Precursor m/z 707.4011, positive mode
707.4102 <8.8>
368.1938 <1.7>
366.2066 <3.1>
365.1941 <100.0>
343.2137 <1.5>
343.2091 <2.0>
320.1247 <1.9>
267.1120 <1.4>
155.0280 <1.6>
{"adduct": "[2M+Na]+", "formula": "C19H26N4O2", "fragments": "365.1941 C19H26N4NaO2+", "name": "4-{4-[(2-methyloxolan-2-yl)methyl]-5-phenyl-4H-1,2,4-triazol-3-yl}-1,4-oxazepane", "smiles": "CC1(Cn2c(-c3ccccc3)nnc2N2CCCOCC2)CCCO1", "instrument": "Bruker timsTOF Pro 2", "collision_energy": "20/40/60 eV combined", "ccs": "259.7"}
